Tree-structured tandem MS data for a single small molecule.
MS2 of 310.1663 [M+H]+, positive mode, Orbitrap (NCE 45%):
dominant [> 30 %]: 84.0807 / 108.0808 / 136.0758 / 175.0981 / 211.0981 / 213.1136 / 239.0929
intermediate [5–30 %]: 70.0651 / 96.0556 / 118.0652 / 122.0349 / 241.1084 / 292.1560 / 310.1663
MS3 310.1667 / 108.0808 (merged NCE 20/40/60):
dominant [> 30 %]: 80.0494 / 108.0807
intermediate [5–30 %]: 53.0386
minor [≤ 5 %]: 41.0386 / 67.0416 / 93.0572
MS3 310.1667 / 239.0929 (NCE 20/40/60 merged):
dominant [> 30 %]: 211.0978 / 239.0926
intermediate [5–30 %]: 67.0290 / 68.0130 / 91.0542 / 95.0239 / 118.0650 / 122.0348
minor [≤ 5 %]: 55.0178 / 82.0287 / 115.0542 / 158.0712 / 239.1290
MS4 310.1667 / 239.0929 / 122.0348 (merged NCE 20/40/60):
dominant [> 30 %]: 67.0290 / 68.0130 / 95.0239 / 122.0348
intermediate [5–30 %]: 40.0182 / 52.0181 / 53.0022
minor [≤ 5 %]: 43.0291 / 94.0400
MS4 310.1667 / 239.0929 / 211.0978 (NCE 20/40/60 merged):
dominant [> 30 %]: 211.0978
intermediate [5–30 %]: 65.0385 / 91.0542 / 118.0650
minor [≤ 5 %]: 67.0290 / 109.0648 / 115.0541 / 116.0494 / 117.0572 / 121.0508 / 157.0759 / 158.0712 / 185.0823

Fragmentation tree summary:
C17H20N5O+, minus C4H9N gives C13H11N4O+, minus CO gives C12H11N4+
Question: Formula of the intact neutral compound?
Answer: C17H19N5O
Question: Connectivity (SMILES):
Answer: Cc1cccc(-c2nc3nc(CN4CCCC4)cc(=O)n3[nH]2)c1
Question: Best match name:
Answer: 2-(3-METHYLPHENYL)-5-[(PYRROLIDIN-1-YL)METHYL]-4H,7H-[1,2,4]TRIAZOLO[1,5-A]PYRIMIDIN-7-ONE
